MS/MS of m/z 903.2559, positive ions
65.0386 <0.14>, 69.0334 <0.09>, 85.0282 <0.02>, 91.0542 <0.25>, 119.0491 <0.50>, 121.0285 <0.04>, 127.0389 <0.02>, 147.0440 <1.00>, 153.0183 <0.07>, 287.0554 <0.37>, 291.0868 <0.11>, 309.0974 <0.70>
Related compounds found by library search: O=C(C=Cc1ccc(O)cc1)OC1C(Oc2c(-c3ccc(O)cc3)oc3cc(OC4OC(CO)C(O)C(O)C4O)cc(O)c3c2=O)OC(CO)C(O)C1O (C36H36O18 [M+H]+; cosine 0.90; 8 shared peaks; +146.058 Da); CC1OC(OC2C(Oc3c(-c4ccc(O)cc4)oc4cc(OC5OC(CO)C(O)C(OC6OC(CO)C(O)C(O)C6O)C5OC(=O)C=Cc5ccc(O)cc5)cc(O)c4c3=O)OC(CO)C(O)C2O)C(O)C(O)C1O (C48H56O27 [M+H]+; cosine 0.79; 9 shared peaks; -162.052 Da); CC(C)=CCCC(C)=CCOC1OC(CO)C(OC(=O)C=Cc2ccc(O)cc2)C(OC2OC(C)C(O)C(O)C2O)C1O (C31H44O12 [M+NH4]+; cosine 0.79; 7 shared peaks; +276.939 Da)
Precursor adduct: [M+H]+
Neutral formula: C42H46O22
Which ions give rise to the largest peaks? 309.0974 C15H17O7+; 147.0440 C9H7O2+; 119.0491 C8H7O+
Diagnostic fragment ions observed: 153.0183 = flavonoid A-ring RDA ion (1,3A+), 147.0440 = coumaroyl acylium, 91.0542 = benzyl/tropylium
Class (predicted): Flavonoid glycosides
Structure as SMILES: CC1OC(OC2C(Oc3c(-c4ccc(O)cc4)oc4cc(OC5OC(CO)C(O)C(O)C5OC(=O)C=Cc5ccc(O)cc5)cc(O)c4c3=O)OC(CO)C(O)C2O)C(O)C(O)C1O
Which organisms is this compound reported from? Allium ursinum
Which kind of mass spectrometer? Orbitrap ID-X, MSn scans merged into one pseudo-MS2
Energy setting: stepped or merged NCE 15/20/40/60
